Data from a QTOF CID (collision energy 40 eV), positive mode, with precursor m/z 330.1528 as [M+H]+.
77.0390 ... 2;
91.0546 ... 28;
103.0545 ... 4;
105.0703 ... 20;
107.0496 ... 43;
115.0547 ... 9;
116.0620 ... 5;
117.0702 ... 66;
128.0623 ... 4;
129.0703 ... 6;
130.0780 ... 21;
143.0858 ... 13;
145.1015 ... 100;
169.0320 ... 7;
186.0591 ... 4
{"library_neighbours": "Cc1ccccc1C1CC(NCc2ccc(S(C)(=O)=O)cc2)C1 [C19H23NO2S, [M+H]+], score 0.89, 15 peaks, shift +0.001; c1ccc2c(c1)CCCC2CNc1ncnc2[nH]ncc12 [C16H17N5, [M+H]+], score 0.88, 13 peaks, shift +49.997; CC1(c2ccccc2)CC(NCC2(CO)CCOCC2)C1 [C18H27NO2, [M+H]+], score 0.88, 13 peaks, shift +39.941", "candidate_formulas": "C19H23NO2S (+1.7 ppm), C11H28ClN5S2 (-5.9 ppm), C12H26ClFN3O2P (+6.1 ppm), C15H19N7S (+9.9 ppm); 45 CHNOPSFCl formulas within 10 ppm", "formula": "C19H23NO2S", "fragments": "145.1015 C11H13+, 130.0780 C10H10+, 117.0702 C9H9+, 105.0703 C8H9+, 91.0546 C7H7+", "rdbe": "9", "smiles": "CS(=O)(=O)c1ccc(CNC2CCc3ccccc3CC2)cc1"}
